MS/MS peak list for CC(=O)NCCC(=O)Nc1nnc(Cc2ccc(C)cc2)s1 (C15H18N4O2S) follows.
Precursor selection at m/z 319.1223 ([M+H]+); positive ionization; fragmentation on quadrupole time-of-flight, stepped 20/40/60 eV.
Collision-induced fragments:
# Product m/z	INTENSITY
72.0447	8
105.0705	19
114.0128	9
114.0556	13
206.0753	100
260.0855	9
319.1226	9
Ion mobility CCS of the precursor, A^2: 177.0
